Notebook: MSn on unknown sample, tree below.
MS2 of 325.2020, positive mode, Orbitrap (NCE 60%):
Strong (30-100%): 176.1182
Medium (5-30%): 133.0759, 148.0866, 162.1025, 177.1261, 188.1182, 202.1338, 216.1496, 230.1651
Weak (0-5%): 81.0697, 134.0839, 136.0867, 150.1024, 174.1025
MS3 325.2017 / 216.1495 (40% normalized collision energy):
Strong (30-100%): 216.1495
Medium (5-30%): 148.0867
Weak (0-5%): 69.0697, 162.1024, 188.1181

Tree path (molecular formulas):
C19H25N4O+, minus C6H7NO gives C13H18N3+
{"adduct": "[M+H]+", "formula": "C19H24N4O", "smiles": "Cc1nc2c(c(N3CCCC(COc4ccncc4)C3)n1)CCC2"}
